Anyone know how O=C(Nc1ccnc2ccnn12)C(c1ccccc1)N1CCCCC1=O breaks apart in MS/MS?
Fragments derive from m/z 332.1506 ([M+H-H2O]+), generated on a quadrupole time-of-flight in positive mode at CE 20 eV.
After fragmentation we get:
>30%: 160.113 [C11H14N+]. 5-30%: 160.119,206.061,208.067.
CCS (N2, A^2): 179.3
